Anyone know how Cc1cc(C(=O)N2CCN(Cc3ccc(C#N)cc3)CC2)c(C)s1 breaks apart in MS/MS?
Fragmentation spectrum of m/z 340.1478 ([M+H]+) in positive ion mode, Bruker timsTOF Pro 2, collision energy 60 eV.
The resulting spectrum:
pk 139.0218 100 C7H7OS+
pk 111.0269 67 C6H7S+
pk 77.0386 27 C6H5+
pk 67.0545 18 C5H7+
pk 78.0460 17 C6H6+
pk 70.9949 9
pk 85.0109 5
pk 65.0387 4 C5H5+
pk 82.9949 2
pk 109.0111 2 C6H5S+
